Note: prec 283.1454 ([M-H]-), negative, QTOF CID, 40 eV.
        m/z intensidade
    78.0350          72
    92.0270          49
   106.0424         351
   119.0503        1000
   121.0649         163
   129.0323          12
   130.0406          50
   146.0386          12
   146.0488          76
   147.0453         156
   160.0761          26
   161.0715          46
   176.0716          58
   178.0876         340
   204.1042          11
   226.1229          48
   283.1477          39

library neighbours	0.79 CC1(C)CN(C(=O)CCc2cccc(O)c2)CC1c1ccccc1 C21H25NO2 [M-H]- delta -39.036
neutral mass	284.1525
candidate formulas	C9H22ClFN6O (-0.3 ppm), C17H20N2O2 (+0.7 ppm), C10H17FN8O (+6.1 ppm), C11H22F2N2O4 (-7.3 ppm), C10H25N2O5P (+9.0 ppm); 24 CHNOPSFCl formulas within 10 ppm
formula	C17H20N2O2
groups	amide, phenol, benzene ring, pyridine
smiles	CC(c1cccnc1)N(C)C(=O)CCc1cccc(O)c1
